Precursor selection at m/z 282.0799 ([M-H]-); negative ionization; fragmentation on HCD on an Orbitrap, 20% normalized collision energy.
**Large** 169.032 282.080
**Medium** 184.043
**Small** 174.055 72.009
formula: C13H17NO4S
fragments: 184.043 C8H10NO2S-, 169.032 C8H9O2S-
smiles: C=CCC(NS(=O)(=O)c1ccccc1CC)C(=O)O
